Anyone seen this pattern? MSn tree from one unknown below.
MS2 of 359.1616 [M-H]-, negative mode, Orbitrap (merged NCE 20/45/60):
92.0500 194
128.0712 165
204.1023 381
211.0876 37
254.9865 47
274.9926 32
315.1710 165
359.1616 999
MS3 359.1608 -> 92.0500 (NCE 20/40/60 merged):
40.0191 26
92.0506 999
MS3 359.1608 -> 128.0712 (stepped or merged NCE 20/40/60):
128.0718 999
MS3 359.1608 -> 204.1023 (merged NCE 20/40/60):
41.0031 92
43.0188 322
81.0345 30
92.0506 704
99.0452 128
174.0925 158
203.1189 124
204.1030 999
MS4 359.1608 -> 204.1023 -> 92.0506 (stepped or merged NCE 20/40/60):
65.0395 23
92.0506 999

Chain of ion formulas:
C19H23N2O5- -(C13H17NO5)-> C6H6N-
C19H23N2O5- -(C13H13NO3)-> C6H10NO2-
C19H23N2O5- -(C7H9NO3)-> C12H14NO2- -(C6H8O2)-> C6H6N-
Formula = C19H24N2O5
Smiles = O=C(O)C1CCN(C(=O)c2ccc(NC(=O)C3CCCOC3)cc2)CC1
